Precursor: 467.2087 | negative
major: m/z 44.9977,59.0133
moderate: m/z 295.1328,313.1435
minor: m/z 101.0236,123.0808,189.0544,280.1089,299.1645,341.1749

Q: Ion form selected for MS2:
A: [M+HCOO]-
Q: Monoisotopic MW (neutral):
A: 422.2105
Q: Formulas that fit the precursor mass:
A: C23H31FO6 (+0.1 ppm), C18H34F4O4S (-2.1 ppm), C15H34F3N4O2PS (+3.0 ppm); 56 CHNOPSFCl formulas within 5 ppm
Q: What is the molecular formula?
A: C23H31FO6
Q: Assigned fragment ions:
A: 313.1435 C19H21O4-; 59.0133 C2H3O2-; 44.9977 CHO2-
Q: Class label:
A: Pregnane steroids
Q: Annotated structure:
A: CC(=O)OCC(=O)C1(O)CCC2C3CCC4=CC(=O)CCC4(C)C3(F)C(O)CC21C
Q: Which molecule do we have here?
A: Fludrocortisone acetate
Q: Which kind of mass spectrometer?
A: Orbitrap ID-X
Q: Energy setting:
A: 60% (normalized)
